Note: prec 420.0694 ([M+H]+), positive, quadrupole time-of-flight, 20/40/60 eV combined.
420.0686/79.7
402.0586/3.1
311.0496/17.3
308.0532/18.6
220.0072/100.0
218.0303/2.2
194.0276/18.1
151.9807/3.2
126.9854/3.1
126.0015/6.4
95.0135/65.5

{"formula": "C18H17N3O5S2", "groups": "amide; sulfonamide; benzene ring; furan; thiophene", "smiles": "CN(C)S(=O)(=O)c1cccc(NC(=O)c2ccc(NC(=O)c3ccco3)s2)c1", "name": "N-(5-{[3-(dimethylsulfamoyl)phenyl]carbamoyl}thiophen-2-yl)furan-2-carboxamide"}
